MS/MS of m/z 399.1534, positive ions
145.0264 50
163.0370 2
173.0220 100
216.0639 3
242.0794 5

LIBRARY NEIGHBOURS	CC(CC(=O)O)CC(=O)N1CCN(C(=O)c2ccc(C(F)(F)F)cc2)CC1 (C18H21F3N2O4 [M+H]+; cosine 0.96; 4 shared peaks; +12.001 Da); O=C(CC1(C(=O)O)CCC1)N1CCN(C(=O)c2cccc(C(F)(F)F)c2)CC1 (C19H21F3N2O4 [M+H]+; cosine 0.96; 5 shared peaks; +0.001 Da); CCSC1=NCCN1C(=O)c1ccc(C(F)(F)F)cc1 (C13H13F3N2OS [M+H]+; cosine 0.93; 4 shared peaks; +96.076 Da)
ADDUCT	[M+H]+
FORMULA	C19H21F3N2O4
SMILES	O=C(CC1(C(=O)O)CCC1)N1CCN(C(=O)c2ccc(C(F)(F)F)cc2)CC1
INSTRUMENT	Bruker timsTOF Pro 2
COLLISION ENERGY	60 eV
CCS	195.8
